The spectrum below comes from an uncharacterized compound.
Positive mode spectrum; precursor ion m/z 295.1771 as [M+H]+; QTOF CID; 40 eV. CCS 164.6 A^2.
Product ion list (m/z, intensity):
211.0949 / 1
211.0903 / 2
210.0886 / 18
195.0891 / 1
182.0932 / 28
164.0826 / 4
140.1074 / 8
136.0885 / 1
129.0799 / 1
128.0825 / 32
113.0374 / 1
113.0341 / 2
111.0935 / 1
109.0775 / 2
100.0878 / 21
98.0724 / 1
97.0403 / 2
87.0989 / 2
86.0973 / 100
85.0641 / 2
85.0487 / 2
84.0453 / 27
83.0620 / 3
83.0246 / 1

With [M+H]+ as the ion type, we get M = 295.1771 - 1.0073 = 294.1698.
Against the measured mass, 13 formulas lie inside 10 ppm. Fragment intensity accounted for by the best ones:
C11H23FN4O4 -1.7 ppm, 96%
C14H22N4O3 +2.2 ppm, 98%
C12H27N2O4P -3.5 ppm, 95%
C9H23ClN8O +5.1 ppm, 93%
C14H22N4O3 explains the most fragment signal, so it is taken as the formula (+2.2 ppm, 6 rings plus double bonds).
Subformula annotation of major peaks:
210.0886 C9H12N3O3+, loss of C5H11N
182.0932 C8H12N3O2+, loss of C6H11NO
140.1074 C8H14NO+, loss of C6H9N3O2
128.0825 C5H10N3O+, loss of C9H13NO2
100.0878 C4H10N3+, loss of C10H13NO3
86.0973 C5H12N+, loss of C9H11N3O3
84.0453 C4H6NO+, loss of C10H17N3O2
Annotated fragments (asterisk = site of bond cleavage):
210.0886 *C(=O)CC(*)C(=O)N(C)CCc1ncon1
140.1074 *C1CC(=O)N(CC(C)C)C1
128.0825 *N(C)CCc1ncon1
86.0973 *CN(*)CC(C)C
Identified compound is N-methyl-1-(2-methylpropyl)-N-[2-(1,2,4-oxadiazol-3-yl)ethyl]-5-oxopyrrolidine-3-carboxamide; C14H22N4O3; CC(C)CN1CC(C(=O)N(C)CCc2ncon2)CC1=O
